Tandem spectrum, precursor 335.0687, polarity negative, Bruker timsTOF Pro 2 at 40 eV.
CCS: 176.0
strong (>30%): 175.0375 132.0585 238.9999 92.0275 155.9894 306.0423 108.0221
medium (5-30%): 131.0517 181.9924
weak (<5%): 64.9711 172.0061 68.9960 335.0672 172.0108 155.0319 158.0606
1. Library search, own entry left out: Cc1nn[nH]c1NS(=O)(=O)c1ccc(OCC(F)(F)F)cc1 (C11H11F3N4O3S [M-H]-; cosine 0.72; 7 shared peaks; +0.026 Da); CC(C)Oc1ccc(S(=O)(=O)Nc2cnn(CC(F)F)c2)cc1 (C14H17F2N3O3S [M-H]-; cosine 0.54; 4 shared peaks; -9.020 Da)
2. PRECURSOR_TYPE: [M-H]-
3. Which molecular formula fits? C13H15F3N2O3S
4. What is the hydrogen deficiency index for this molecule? 6
5. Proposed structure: O=S(=O)(NC1C2CNCC21)c1ccc(OCC(F)(F)F)cc1
6. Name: N-[(1R,5S,6R)-3-azabicyclo[3.1.0]hexan-6-yl]-4-(2,2,2-trifluoroethoxy)benzene-1-sulfonamide
